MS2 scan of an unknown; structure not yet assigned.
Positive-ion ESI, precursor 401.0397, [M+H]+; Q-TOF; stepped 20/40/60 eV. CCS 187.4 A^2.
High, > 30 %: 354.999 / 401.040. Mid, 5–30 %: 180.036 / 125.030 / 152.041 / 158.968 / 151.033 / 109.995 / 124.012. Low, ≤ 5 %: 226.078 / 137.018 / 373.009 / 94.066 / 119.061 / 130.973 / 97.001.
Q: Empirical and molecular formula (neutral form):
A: C16H17ClN2O4S2
Q: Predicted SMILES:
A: CCOC(=O)c1nc2c(s1)N(S(=O)(=O)c1cccc(Cl)c1)CCCC2
